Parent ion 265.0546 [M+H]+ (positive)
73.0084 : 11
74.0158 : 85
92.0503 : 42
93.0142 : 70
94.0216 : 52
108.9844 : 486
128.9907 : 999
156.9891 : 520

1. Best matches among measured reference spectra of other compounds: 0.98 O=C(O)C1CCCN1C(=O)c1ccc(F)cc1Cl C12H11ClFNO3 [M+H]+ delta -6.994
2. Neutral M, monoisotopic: 264.0466
3. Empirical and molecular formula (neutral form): C13H10ClFN2O
4. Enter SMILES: c1cc(C(=O)NCc2ccccn2)c(F)cc1Cl
5. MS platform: Bruker timsTOF Pro 2
6. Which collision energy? 60 eV
7. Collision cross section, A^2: 155.2
